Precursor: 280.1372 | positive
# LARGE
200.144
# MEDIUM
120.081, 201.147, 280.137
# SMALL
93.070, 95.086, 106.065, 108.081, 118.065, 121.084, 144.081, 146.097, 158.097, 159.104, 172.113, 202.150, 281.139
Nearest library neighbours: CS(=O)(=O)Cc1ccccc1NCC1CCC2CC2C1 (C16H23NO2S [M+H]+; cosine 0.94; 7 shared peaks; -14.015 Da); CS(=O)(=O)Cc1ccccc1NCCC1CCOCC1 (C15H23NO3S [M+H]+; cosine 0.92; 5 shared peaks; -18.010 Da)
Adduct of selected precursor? [M+H]+
Candidate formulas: C12H22FNO3S (-1.9 ppm), C15H21NO2S (+2.2 ppm), C10H22ClN5S (+5.3 ppm); 13 CHNOPSFCl formulas within 10 ppm
Give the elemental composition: C15H21NO2S
What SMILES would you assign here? CS(=O)(=O)Cc1ccccc1NCC1CC2CC2C1
Instrument: Bruker timsTOF Pro 2
Which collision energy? 20 eV
CCS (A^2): 165.5
